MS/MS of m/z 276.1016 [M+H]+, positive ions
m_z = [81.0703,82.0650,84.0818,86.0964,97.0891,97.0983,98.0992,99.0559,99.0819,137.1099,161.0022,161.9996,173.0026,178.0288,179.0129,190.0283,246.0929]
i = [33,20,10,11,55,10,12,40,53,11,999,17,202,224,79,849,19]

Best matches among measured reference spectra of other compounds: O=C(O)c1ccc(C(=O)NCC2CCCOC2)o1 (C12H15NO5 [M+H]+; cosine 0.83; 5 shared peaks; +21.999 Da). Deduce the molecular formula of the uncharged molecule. C10H17N3O4S. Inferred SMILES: CCC1(CNS(=O)(=O)c2c(N)noc2C)COC1. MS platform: Bruker timsTOF Pro 2. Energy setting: 20 eV. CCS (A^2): 155.6.
